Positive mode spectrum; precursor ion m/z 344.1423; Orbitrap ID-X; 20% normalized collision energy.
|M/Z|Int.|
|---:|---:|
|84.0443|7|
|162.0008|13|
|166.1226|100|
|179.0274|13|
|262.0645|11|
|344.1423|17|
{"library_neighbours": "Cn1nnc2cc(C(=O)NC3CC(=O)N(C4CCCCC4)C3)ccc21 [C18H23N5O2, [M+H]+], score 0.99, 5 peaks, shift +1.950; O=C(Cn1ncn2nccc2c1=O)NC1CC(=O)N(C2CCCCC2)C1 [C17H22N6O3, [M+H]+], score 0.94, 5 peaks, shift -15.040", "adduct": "[M+H]+", "neutral_mass": "343.1354", "formula": "C18H21N3O2S", "fragments": "262.0645 C12H12N3O2S+; 179.0274 C8H7N2OS+; 166.1226 C10H16NO+; 162.0008 C8H4NOS+; 84.0443 C4H6NO+", "smiles": "O=C(NC1CC(=O)N(C2CCCCC2)C1)c1cnc2ccsc2c1"}
